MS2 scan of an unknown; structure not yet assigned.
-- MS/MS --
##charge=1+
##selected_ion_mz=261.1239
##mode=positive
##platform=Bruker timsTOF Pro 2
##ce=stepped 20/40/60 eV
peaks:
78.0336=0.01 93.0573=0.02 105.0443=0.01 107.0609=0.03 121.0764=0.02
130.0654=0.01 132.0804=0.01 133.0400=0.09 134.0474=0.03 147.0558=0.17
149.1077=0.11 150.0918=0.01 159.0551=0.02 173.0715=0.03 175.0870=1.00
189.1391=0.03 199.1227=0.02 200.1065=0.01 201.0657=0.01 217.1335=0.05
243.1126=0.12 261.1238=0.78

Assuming [M+H]+, what neutral mass results? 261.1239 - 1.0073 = 260.1166 Da.
With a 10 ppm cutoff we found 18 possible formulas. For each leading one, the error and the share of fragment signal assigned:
C14H16N2O3 +2.0 ppm, 98%
C9H17ClN6O +5.3 ppm, 75%
C8H17N6O2P +6.0 ppm, 82%
C7H13FN8O2 +8.0 ppm, 90%
m/z 189.1391: C12H17N2+ (C14H16N2O3); unassigned (C7H13FN8O2).
Selected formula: C14H16N2O3 (error +2.0 ppm, RDBE 8).
Top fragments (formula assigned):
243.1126 C14H15N2O2+, loss of water (H2O)
217.1335 C13H17N2O+, loss of carbon dioxide (CO2)
175.0870 C10H11N2O+, loss of C4H6O2
173.0715 C10H9N2O+, loss of C4H8O2
149.1077 C9H13N2+, loss of C5H4O3
147.0558 C8H7N2O+, loss of C6H10O2
134.0474 C7H6N2O+, loss of C7H11O2
133.0400 C7H5N2O+, loss of C7H12O2
Fragment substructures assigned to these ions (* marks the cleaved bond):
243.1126 *C(=O)C1(C(=O)Nc2cnc3c(c2)CCCC3)CC1
217.1335 *C1(C(=O)Nc2cnc3c(c2)CCCC3)CC1
175.0870 *C(=O)Nc1cnc2c(c1)CCCC2
173.0715 *C(=O)Nc1cnc2c(c1)CCCC2
Answer: C14H16N2O3, c1(NC(=O)C2(C(=O)O)CC2)cnc2c(c1)CCCC2
Closely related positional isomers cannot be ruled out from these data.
